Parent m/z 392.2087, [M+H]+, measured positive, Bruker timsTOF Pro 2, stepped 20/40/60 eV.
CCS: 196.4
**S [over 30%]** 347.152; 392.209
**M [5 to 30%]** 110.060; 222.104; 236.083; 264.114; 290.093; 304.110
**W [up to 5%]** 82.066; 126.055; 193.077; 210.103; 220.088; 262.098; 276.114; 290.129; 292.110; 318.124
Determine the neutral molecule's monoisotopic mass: 391.2008. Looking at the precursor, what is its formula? C22H26N5O2+. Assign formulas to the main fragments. 347.152 C20H19N4O2+, 304.110 C18H14N3O2+, 290.093 C17H12N3O2+, 264.114 C16H14N3O+, 262.098 C16H12N3O+, 236.083 C14H10N3O+, 222.104 C14H12N3+, 110.060 C6H8NO+. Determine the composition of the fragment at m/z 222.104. C14H12N3+. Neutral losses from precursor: C2H7N (dimethylamine or ethylamine) to 347.152. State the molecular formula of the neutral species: C22H25N5O2. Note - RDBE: 13. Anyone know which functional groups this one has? amide; lactam; tertiary amine; benzene ring; imidazole. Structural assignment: CN(C)CCN1CC(C(=O)Nc2cccc(-c3nc4ccccc4[nH]3)c2)CC1=O. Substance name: N-[3-(1H-1,3-benzodiazol-2-yl)phenyl]-1-[2-(dimethylamino)ethyl]-5-oxopyrrolidine-3-carboxamide.
